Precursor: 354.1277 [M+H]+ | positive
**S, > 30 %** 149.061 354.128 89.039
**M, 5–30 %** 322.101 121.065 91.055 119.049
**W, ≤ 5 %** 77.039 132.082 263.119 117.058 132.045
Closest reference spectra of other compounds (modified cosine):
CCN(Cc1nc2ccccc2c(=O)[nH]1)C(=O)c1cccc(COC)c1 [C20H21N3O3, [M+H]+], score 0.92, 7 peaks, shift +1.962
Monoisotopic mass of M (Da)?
353.1198
Proposed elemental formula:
C19H19N3O2S
Interpreted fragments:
322.101 C18H16N3OS+; 149.061 C9H9O2+; 121.065 C8H9O+; 91.055 C7H7+; 89.039 C7H5+
Identify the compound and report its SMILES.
COCc1cccc(C(=O)Nc2nnc(-c3ccc(C)cc3C)s2)c1
Which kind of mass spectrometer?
Bruker timsTOF Pro 2
Collision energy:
20/40/60 eV combined
Collision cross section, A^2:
190.9
